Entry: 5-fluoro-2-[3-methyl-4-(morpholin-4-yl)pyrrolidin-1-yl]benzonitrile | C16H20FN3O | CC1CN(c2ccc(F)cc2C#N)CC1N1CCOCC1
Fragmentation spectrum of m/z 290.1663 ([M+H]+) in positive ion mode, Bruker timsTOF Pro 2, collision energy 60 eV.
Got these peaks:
# STRONG [above 30% of base peak]
147.0362 [C8H4FN2+] / 120.0249 [C7H3FN+] / 185.0644 [C12H8FN+] / 148.0322
# MEDIUM [5-30%]
187.0673 [C11H8FN2+] / 100.0185 [C7H2N+] / 122.0406 [C7H5FN+] / 149.0518 [C8H6FN2+]
Collision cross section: 162.2
